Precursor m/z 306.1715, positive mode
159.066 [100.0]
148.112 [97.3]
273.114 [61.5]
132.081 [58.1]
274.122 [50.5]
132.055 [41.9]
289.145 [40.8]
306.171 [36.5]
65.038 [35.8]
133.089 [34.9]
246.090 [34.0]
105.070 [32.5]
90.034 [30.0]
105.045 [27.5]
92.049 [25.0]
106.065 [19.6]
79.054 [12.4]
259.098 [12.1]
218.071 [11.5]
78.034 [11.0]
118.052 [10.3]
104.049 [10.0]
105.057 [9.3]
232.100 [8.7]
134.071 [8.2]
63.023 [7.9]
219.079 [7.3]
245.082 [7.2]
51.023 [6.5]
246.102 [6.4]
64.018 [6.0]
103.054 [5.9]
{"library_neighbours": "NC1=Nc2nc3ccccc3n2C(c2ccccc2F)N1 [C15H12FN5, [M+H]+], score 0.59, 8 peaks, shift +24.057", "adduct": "[M+H]+", "formula": "C18H19N5", "fragments": "274.122 C17H14N4+; 273.114 C17H13N4+; 159.066 C8H7N4+", "smiles": "CC(C)c1ccc(C2N=C(N)Nc3nc4ccccc4n32)cc1", "instrument": "Orbitrap ID-X, MSn scans merged into one pseudo-MS2", "collision_energy": "NCE 20/40/45/60 merged"}
